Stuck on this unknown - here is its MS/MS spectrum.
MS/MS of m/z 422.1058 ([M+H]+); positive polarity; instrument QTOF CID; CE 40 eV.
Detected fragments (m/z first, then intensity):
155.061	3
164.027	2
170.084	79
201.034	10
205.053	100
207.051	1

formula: C18H20ClN5O3S
smiles: CNS(=O)(=O)c1cc(C(=O)NC(c2ccc(Cl)cc2)c2nccn2C)n(C)c1
name: N-[(4-chlorophenyl)(1-methyl-1H-imidazol-2-yl)methyl]-1-methyl-4-(methylsulfamoyl)-1H-pyrrole-2-carboxamide
